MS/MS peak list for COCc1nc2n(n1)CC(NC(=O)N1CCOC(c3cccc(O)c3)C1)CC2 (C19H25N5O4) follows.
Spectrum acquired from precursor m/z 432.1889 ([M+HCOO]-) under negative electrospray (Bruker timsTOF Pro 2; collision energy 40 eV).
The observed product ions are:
s [30-100%]: 121.029, 178.087 | m [5-30%]: 135.045, 148.076, 204.067, 207.089
